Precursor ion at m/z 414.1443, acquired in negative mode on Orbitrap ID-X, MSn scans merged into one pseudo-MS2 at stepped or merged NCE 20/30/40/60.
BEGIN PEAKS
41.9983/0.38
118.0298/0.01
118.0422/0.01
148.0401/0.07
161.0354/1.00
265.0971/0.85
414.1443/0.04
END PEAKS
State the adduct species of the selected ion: [M-H]-. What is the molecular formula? C24H21N3O4. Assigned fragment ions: 265.0971 C16H13N2O2-; 161.0354 C8H5N2O2-; 41.9983 CNO-. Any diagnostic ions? 41.9983 = cyanate. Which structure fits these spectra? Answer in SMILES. O=c1n(CCc2ccccc2)c(=O)c2ccccc2n1Cc1ccc(C(=O)NO)cc1.
